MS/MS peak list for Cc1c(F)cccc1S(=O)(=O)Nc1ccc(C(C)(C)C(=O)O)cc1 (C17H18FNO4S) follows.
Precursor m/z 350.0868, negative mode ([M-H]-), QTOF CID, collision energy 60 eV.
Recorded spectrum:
major: 91.043 109.046 141.990 154.998 173.009 200.088
moderate: 89.040 92.051 108.038 125.041 127.003 131.074 132.082 172.000 180.081 184.056 198.075 240.120 264.051 304.083
